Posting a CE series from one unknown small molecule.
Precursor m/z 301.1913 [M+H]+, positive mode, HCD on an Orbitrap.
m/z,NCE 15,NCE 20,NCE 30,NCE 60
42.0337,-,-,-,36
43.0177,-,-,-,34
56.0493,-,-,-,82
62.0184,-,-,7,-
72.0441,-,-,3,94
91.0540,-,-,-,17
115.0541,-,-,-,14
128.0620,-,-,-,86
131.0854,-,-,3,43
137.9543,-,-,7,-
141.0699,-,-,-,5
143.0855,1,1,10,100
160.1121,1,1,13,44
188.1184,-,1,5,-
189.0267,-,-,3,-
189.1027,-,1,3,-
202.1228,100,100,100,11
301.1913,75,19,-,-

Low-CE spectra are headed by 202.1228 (C13H16NO+); high-CE spectra are headed by 143.0855 (C11H11+).
What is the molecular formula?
C18H24N2O2
Structure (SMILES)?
CC(=O)N1CCC(C(=O)NC2CCC2)(c2ccccc2)CC1
